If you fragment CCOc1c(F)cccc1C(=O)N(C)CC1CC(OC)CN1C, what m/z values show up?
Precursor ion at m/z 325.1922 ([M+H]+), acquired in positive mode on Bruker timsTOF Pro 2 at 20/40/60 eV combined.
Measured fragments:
83.030|6
96.082|11
128.108|44
139.020|39
139.056|10
167.051|9
293.167|5
325.193|100
